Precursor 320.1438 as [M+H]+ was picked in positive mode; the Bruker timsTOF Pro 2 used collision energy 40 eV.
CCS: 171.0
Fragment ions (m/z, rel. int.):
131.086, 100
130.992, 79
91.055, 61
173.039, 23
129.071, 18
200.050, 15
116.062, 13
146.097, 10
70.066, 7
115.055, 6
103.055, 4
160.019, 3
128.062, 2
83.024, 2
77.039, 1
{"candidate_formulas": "C11H24F3N3S2 (+0.5 ppm), C16H21N3O2S (+3.4 ppm), C11H19F2N7S (-8.0 ppm), C12H25Cl2F2N3 (-8.9 ppm); 43 CHNOPSFCl formulas within 10 ppm", "formula": "C16H21N3O2S", "fragments": "131.086 C10H11+, 130.992 C3H3N2O2S+, 129.071 C10H9+, 116.062 C9H8+, 91.055 C7H7+", "smiles": "c1(C2CCCN2S(=O)(=O)c2cnn(C(C)C)c2)ccccc1", "name": "4-[(2-phenylpyrrolidin-1-yl)sulfonyl]-1-(propan-2-yl)-1H-pyrazole"}
